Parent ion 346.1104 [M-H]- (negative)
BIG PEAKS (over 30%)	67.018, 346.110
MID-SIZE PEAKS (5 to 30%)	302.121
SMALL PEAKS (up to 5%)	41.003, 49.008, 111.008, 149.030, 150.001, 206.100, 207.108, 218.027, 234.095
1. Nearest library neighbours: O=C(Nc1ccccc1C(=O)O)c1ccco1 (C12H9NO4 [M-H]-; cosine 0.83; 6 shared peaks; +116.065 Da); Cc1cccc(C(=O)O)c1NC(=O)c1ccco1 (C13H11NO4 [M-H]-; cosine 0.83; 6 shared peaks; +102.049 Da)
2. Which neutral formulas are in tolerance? C19H14FN5O (-1.6 ppm), C18H21NO4S (-4.2 ppm), C9H23FN5O4PS (-4.5 ppm), C13H19ClFN5O3 (+4.7 ppm); 36 CHNOPSFCl formulas within 5 ppm
3. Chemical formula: C18H21NO4S
4. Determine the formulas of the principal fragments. 302.121 C17H20NO2S-; 218.027 C11H8NO2S-; 150.001 C7H4NOS-; 67.018 C4H3O-; 49.008 C4H-
5. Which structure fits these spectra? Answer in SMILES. CC(C)(C)C1CCc2c(sc(NC(=O)c3ccco3)c2C(=O)O)C1
6. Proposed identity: CaCCinh-A01
7. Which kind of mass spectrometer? Orbitrap ID-X
8. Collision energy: stepped or merged NCE 20/45/60
